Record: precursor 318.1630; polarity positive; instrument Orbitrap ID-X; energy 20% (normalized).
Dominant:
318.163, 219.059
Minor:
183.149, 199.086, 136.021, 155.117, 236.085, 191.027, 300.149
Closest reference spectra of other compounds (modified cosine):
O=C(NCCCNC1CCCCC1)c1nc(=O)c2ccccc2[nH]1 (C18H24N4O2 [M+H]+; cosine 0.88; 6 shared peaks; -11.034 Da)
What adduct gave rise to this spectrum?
[M+H]+
Exact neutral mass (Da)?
317.1562
Which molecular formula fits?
C17H23N3OS
Q: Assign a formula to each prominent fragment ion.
219.059 C11H11N2OS+; 183.149 C10H19N2O+; 136.021 C7H6NS+
What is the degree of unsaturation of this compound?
8
What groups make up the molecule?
amide, secondary amine, benzene ring, thiazole
Deduced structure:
O=C(NCCCNC1CCCCC1)c1nc2ccccc2s1
